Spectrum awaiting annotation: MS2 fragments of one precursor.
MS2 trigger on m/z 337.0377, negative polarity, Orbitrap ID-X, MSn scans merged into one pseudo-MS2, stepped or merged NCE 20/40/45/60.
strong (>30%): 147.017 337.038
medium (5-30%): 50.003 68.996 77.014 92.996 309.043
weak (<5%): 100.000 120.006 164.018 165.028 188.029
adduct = [M-H]-
fragments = 309.043 C13H8F3N4S-; 147.017 C5H2F3N2-; 77.014 C4HN2-; 68.996 CF3-
neutral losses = CO (carbon monoxide) to 309.043
formula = C14H9F3N4OS
groups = amide, benzene ring, thiazole, pyrimidine, trifluoromethyl
smiles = N(C(=O)c1nccc(C(F)(F)F)n1)c1nc2c(C)cccc2s1
name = N-(4-methyl-1,3-benzothiazol-2-yl)-4-(trifluoromethyl)pyrimidine-2-carboxamide
